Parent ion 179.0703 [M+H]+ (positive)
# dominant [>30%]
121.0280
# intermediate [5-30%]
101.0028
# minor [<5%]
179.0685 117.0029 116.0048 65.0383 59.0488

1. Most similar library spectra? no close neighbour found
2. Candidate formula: C10H10O3
3. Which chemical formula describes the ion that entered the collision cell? C10H11O3+
4. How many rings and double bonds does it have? 6
5. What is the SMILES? O=C(O)c1ccccc1OC1CC1
6. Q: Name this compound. 2-CYCLOPROPOXYBENZOIC ACID
7. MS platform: Orbitrap ID-X
8. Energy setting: 20% (normalized)
